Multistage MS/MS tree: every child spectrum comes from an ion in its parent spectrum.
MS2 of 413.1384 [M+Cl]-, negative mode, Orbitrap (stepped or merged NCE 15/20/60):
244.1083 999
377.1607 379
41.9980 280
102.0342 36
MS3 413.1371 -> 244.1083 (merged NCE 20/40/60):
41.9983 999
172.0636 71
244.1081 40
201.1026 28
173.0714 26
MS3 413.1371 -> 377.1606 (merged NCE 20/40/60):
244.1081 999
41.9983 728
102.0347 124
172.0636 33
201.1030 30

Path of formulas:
C21H22ClN4O3- -(C8H8ClNO)-> C13H14N3O2-
C21H22ClN4O3- -(ClH)-> C21H21N4O3-
FORMULA	C21H22N4O3
SMILES	CCOc1ncc(C)c2c1C(c1ccc(C#N)cc1OC)C(C(N)=O)=C(C)N2
NAME	Finerenone
